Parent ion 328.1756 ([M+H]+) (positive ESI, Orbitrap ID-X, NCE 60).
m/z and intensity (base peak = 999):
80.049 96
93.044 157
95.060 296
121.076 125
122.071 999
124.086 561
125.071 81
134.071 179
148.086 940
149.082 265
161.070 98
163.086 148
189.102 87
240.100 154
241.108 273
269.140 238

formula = C17H21N5O2
smiles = Cc1ccc(N2CC(N(C)C(=O)c3noc4c3CCCC4)C2)nn1
